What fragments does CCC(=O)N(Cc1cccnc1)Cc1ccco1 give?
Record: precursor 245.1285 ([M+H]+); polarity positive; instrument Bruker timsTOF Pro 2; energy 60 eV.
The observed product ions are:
S, 30-100%: m/z 80.0495; 93.0576; 107.0608; 135.0558
M, 5-30%: m/z 79.0409; 81.0334; 92.0499
W, 0-5%: m/z 65.0388; 67.0415; 78.0337; 96.0443; 109.0755; 117.0569; 130.0657
CCS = 155.3
